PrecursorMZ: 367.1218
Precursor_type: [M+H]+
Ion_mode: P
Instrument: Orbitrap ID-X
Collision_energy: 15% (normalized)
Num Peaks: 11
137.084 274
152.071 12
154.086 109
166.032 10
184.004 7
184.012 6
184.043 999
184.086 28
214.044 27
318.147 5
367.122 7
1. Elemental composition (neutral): C19H18N4O2S
2. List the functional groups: methoxy, benzene ring, pyridine, imidazole
3. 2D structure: COc1ccnc(C[S+]([O-])c2nc3ccc(-n4cccc4)cc3[nH]2)c1C
